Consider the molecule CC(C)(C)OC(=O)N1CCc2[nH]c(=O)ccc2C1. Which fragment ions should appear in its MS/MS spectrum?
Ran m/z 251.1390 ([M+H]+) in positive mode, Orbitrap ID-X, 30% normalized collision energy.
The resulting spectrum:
91.054 / 22
122.060 / 108 C7H8NO+
151.087 / 452 C8H11N2O+
195.076 / 999 C9H11N2O3+
